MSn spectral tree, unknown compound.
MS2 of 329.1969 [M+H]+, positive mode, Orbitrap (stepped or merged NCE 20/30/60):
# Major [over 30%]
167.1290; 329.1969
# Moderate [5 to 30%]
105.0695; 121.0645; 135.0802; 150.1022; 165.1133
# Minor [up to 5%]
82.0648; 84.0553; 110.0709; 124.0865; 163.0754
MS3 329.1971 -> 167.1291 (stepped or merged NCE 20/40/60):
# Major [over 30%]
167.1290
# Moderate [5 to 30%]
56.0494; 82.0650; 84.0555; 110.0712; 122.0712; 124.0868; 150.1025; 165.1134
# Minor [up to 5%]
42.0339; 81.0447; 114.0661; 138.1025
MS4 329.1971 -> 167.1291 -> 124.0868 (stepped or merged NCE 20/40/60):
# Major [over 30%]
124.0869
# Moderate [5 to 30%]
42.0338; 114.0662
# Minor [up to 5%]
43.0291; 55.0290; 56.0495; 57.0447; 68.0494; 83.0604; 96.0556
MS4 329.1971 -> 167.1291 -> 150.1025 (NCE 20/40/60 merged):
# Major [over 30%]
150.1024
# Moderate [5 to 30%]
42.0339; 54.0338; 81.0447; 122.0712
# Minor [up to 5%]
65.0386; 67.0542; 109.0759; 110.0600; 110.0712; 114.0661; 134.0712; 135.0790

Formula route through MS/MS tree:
C18H25N4O2+ -(C10H10O2)-> C8H15N4+ -(C2H5N)-> C6H10N3+
C18H25N4O2+ -(C10H10O2)-> C8H15N4+ -(H3N)-> C8H12N3+
- Based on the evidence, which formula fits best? C18H24N4O2
- What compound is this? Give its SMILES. COc1cccc(CCC(=O)N2CCC(c3n[nH]c(C)n3)CC2)c1
- Library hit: 3-(3-METHOXYPHENYL)-1-[4-(5-METHYL-4H-1,2,4-TRIAZOL-3-YL)PIPERIDIN-1-YL]PROPAN-1-ONE
